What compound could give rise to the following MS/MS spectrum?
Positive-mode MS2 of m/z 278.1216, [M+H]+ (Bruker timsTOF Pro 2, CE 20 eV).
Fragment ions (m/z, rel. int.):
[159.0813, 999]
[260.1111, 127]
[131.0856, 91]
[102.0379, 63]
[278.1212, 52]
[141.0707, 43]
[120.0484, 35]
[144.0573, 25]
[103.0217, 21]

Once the [M+H]+ adduct is accounted for, M = 278.1216 - 1.0073 = 277.1143 Da.
10 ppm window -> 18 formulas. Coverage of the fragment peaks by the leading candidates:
C15H19NO2S +2.4 ppm, 100%
C10H14F3N5O -2.6 ppm, 91%
C10H20ClN5S +5.5 ppm, 77%
C8H16FN7OS +8.0 ppm, 100%
Equal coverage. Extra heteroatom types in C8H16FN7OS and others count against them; C15H19NO2S stands (+2.4 ppm, RDBE 7).
Going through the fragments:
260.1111 C15H18NOS+, loss of water (H2O)
159.0813 C11H11O+, loss of C4H9NOS
141.0707 C11H9+, loss of C4H11NO2S
131.0856 C10H11+, loss of C5H9NO2S
120.0484 C4H10NOS+, loss of C11H10O
102.0379 C4H8NS+, loss of C11H12O2
Annotation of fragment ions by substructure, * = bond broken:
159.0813 *C(=O)C1CC1c1ccccc1C
131.0856 *C1CC1c1ccccc1C
120.0484 *NC1CCS(=O)C1
Identified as Cc1ccccc1C1CC1C(=O)NC1CCS(=O)C1 (molecular formula C15H19NO2S).
